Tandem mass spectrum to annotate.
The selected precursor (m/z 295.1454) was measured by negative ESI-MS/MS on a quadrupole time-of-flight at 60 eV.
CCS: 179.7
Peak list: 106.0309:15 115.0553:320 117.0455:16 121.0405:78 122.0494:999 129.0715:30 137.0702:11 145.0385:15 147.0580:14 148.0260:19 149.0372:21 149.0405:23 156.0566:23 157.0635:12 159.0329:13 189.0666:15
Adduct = [M-H]-
Formula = C18H20N2O2
Rdbe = 10
Smiles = C1C(C(=O)Nc2cn(C)c(=O)cc2C)C1c1ccccc1C
Name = N-(1,4-dimethyl-6-oxo-1,6-dihydropyridin-3-yl)-2-(2-methylphenyl)cyclopropane-1-carboxamide
